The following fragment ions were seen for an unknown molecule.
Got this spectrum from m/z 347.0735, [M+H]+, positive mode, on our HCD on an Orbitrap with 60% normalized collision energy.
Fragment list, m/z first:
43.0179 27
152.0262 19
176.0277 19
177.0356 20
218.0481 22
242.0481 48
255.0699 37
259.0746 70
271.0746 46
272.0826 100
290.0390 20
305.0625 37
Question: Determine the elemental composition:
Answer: C16H15ClN4OS
Question: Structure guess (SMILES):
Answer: CC(=O)CSc1nnc(C)c2c(C)n(-c3ccccc3Cl)nc12
